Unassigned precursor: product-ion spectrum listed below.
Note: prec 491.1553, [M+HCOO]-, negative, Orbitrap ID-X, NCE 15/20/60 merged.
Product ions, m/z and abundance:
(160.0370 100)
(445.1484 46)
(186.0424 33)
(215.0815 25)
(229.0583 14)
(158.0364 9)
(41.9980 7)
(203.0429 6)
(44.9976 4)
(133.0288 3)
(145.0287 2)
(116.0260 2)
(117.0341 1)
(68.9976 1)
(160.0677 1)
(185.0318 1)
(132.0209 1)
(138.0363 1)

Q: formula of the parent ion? C23H22F3N4O5-
Peaks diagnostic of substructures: 41.9980 = cyanate
Top-ranked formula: C22H21F3N4O3
Substructures: urea; benzene ring; trifluoromethyl
Annotated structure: c1cc(-c2ccc(OCC)cc2)nn(CCNC(=O)Nc2ccc(C(F)(F)F)cc2)c1=O
